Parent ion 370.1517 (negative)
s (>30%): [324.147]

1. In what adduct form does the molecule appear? [M+HCOO]-
2. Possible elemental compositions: C13H24FNO7 (-0.6 ppm), C9H20F5N5O2 (-0.7 ppm), C17H19N5O2 (-1.2 ppm), C11H25Cl2N7 (-4.2 ppm), C14H20FN5O3 (-4.7 ppm); 15 CHNOPSFCl formulas within 5 ppm
3. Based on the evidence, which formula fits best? C17H19N5O2
4. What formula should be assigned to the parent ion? C18H20N5O4-
5. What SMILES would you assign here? Cc1nc(NCC2(O)CCOC2)c2cnn(-c3ccccc3)c2n1
6. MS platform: Orbitrap ID-X
7. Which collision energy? 20% (normalized)
